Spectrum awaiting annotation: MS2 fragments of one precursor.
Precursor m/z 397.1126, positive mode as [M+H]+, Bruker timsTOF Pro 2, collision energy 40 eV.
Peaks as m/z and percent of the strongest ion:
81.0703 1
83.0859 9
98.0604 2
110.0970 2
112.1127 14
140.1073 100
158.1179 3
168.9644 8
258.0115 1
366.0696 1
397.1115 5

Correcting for [M+H]+, the parent compound comes out at 397.1126 - 1.0073 = 396.1053 Da.
The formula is C18H25BrN2O3 (+1.2 ppm, RDBE 7).
Taking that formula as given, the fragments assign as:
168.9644 C7H6Br+, loss of C11H20N2O3
140.1073 C8H14NO+, loss of C10H12BrNO2
112.1127 C7H14N+, loss of C11H12BrNO3
83.0859 C6H11+, loss of C12H15BrN2O3
Substructure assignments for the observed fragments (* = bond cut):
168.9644 *Cc1cccc(Br)c1
140.1073 *C(=O)C1CCN(C)C(C)C1
112.1127 *C1CCN(C)C(C)C1
These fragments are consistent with 3-{N-[(3-bromophenyl)methyl]-1-[(2S,4S)-1,2-dimethylpiperidin-4-yl]formamido}propanoic acid, C18H25BrN2O3 (CC1CC(C(=O)N(CCC(=O)O)Cc2cccc(Br)c2)CCN1C).
